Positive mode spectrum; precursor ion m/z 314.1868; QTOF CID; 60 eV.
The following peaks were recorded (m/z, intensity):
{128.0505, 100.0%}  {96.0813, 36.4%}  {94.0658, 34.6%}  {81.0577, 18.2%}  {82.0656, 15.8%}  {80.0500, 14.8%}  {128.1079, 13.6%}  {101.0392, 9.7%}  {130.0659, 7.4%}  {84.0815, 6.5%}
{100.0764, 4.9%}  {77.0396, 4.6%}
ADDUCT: [M+H-H2O]+
FORMULA: C18H25N3O3
SMILES: CN1CCC(NC(=O)NC2CCCCC2Oc2ccccc2)C1=O
NAME: 3-(1-methyl-2-oxopyrrolidin-3-yl)-1-(2-phenoxycyclohexyl)urea
